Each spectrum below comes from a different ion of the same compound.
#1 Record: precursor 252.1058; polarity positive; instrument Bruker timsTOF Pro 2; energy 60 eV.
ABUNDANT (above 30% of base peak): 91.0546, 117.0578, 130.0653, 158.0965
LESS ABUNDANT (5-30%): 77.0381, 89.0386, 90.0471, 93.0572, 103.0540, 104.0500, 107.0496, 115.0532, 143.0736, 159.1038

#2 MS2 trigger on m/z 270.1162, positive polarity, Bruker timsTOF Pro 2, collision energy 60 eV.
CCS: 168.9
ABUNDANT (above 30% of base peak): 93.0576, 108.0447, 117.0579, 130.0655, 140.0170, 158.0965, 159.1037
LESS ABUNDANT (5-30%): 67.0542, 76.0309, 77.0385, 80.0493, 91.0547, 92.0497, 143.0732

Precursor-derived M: 269.1091 from 252.1058 as [M+H-H2O]+; 269.1089 from 270.1162 as [M+H]+.
- Empirical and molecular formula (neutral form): C13H19NO3S
- Can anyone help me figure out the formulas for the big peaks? from the [M+H]+ precursor, 158.0965 C11H12N+; 140.0170 C6H6NOS+; 130.0655 C9H8N+; 117.0579 C8H7N+; 93.0576 C6H7N+
- Best-matching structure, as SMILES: CCS(=O)(=O)c1ccc(NC2CCCC2O)cc1
